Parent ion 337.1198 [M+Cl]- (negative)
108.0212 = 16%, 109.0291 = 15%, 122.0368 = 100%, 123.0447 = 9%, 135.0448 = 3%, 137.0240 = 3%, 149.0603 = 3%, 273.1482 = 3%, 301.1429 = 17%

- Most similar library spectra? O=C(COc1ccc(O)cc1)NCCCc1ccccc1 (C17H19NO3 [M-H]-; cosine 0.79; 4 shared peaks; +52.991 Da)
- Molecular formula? C18H22O4
- Annotate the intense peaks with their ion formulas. 301.1429 C18H21O4-, 135.0448 C8H7O2-, 123.0447 C7H7O2-, 122.0368 C7H6O2-, 109.0291 C6H5O2-, 108.0212 C6H4O2-
- Total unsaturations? 8
- Structure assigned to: Masoprocol
- What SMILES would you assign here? CC(Cc1ccc(O)c(O)c1)C(C)Cc1ccc(O)c(O)c1
- The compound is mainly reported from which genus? Larrea
- MS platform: Orbitrap ID-X
- CE: 60% (normalized)
